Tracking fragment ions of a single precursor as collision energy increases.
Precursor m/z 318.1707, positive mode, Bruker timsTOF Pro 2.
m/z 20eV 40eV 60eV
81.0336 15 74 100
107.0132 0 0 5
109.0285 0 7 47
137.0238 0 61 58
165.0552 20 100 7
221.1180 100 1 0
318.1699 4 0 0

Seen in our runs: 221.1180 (C13H17O3+) tops the low-energy scan, 81.0336 (C5H5O+) tops the high-energy scan.
ADDUCT: [M+H]+
FRAGMENTS: 221.1180 C13H17O3+; 165.0552 C9H9O3+; 109.0285 C6H5O2+; 81.0336 C5H5O+
FORMULA: C18H23NO4
SMILES: c1coc(CNC(=O)c2ccc(OCC(C)C)c(OCC)c2)c1
